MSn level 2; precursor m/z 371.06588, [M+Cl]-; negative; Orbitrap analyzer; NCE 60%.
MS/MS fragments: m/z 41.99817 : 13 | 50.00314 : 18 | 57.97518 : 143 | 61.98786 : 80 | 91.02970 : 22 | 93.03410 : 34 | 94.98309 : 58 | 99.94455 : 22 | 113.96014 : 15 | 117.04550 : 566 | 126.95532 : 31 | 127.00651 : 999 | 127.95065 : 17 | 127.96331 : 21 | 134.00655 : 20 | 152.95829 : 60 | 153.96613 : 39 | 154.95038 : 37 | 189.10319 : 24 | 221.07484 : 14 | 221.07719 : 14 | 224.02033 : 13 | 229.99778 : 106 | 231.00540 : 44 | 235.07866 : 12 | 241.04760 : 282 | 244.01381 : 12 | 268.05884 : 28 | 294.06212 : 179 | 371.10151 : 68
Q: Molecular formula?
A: C13H16ClF3N4O
Q: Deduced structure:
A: c1ncc(Cl)cc1NC(=O)NCC1CCN(CC(F)(F)F)C1
